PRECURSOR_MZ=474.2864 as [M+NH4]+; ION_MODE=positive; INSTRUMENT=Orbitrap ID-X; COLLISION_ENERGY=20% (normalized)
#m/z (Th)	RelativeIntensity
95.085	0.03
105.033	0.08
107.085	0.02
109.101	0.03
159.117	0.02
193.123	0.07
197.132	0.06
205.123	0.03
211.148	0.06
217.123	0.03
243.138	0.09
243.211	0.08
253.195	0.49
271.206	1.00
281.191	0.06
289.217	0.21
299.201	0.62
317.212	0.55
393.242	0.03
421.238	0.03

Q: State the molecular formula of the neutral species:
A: C27H36O6
Q: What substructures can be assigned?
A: carboxylic acid; ester; alcohol; benzene ring
Q: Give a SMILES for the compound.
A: C(=O)(O)C1(C)CCCC2(C)C(CCC(C)=CCO)C(=C)C(O)C(OC(=O)c3ccccc3)C12
Q: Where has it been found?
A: Scoparia dulcis
